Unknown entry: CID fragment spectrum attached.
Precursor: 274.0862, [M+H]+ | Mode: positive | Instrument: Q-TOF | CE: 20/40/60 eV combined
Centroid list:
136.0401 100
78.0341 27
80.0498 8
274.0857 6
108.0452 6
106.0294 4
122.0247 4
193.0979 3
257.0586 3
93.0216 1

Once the [M+H]+ adduct is accounted for, M = 274.0862 - 1.0073 = 273.0789 Da.
formula_candidates=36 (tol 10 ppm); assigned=C10H15N3O4S; error=+2.2 ppm; rdbe=5
So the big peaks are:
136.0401 C7H6NO2+, loss of C3H10N2O2S
122.0247 C6H4NO2+, loss of C4H12N2O2S
108.0452 C6H6NO+, loss of C4H10N2O3S
106.0294 C6H4NO+, loss of C4H12N2O3S
80.0498 C5H6N+, loss of C5H10N2O4S
78.0341 C5H4N+, loss of C5H12N2O4S
Substructures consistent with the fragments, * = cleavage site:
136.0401 *C(=O)c1cccnc1OC
122.0247 *Oc1ncccc1C(*)=O
108.0452 *c1cccnc1OC
106.0294 *c1cccnc1OC
The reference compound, N(CC(C)S(N)(=O)=O)C(=O)c1cccnc1OC, has the formula C10H15N3O4S.
